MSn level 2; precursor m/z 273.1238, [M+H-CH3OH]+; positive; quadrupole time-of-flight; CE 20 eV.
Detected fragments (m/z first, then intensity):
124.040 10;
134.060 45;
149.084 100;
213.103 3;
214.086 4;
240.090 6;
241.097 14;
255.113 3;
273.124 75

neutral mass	304.1423
precursor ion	C15H17N2O3+
fragments	241.097 C14H13N2O2+, 240.090 C14H12N2O2+, 149.084 C9H11NO+, 134.060 C8H8NO+, 124.040 C6H6NO2+
neutral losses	CH4O (methanol) to 241.097
formula	C16H20N2O4
rdbe	8
groups	amide, methoxy, benzene ring
smiles	o1c(C)nc(C(=O)NCc2ccc(C(OC)OC)cc2)c1C
name	N-{[4-(dimethoxymethyl)phenyl]methyl}-2,5-dimethyl-1,3-oxazole-4-carboxamide
